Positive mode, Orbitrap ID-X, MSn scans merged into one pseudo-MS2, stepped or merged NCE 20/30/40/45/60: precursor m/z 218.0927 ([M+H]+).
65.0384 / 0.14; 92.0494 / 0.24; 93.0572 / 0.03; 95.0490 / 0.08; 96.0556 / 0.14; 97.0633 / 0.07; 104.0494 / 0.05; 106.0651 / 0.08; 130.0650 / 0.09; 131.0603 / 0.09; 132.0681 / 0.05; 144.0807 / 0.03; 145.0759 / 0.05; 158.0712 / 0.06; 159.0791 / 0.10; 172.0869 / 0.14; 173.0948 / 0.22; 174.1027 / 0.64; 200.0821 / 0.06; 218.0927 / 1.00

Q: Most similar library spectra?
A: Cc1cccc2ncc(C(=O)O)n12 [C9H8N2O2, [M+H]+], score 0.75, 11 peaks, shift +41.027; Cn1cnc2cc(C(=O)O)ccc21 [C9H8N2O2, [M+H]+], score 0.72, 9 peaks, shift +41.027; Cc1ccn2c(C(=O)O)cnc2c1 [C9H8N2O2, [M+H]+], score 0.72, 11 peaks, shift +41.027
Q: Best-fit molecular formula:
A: C11H11N3O2
Q: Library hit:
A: 4-[(1-methyl-1H-pyrazol-3-yl)amino]benzoic acid
Q: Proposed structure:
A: Cn1ccc(Nc2ccc(C(=O)O)cc2)n1
